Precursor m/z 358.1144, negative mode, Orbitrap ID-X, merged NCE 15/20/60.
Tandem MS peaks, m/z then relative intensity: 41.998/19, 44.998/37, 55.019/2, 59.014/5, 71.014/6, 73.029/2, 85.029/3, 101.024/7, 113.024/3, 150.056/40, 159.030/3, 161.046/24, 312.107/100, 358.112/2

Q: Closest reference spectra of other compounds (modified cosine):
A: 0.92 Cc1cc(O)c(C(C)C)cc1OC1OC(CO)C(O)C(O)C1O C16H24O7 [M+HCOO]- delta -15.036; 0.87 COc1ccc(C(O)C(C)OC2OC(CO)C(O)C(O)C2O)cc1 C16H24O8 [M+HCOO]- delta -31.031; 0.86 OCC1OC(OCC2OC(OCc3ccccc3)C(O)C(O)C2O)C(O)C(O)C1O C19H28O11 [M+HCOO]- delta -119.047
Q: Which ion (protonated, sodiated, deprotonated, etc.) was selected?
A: [M+HCOO]-
Q: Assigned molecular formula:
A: C14H19NO7
Q: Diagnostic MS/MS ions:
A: 113.024 = hexuronic-acid or hexose ring fragment; 59.014 = acetate or sugar cross-ring ion; 41.998 = cyanate
Q: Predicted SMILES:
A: NC(=O)C(OC1OC(CO)C(O)C(O)C1O)c1ccccc1
